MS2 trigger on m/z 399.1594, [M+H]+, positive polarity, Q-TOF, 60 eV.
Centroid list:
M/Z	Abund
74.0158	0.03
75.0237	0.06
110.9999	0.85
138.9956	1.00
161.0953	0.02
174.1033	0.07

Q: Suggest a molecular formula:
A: C21H23ClN4O2
Q: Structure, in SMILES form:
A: Cc1cc(NC(=O)CCCNC(=O)c2ccc(Cl)cc2)c(C#N)cc1N(C)C
